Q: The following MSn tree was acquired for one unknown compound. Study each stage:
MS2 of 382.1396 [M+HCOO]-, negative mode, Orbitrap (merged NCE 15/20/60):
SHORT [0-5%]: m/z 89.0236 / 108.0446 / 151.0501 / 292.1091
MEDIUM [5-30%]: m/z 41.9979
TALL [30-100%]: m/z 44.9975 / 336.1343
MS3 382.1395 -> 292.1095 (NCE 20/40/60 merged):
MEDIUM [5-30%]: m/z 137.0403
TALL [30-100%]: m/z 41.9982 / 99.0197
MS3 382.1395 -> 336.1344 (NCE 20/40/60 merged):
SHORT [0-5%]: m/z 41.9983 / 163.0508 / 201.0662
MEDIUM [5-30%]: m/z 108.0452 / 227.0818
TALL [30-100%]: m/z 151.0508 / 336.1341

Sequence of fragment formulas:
C20H20N3O5- -(C3H6O3)-> C17H14N3O2-
C20H20N3O5- -(CH2O2)-> C19H18N3O3-
1. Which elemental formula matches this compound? C19H19N3O3
2. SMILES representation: c1cc(C(=O)NCCc2coc(-c3ccc(C)cc3)n2)cn(C)c1=O
